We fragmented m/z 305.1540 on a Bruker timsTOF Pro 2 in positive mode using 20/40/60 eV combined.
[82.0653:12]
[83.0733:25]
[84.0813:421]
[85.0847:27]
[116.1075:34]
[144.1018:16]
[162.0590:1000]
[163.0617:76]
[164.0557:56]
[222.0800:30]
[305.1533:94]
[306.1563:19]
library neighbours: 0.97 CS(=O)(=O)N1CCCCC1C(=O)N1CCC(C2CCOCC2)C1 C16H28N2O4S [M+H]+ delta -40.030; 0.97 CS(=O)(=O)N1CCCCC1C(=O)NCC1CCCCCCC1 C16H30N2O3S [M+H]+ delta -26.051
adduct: [M+H]+
formula: C13H24N2O4S
smiles: CCC1CN(C(=O)C2CCCCN2S(C)(=O)=O)CCO1
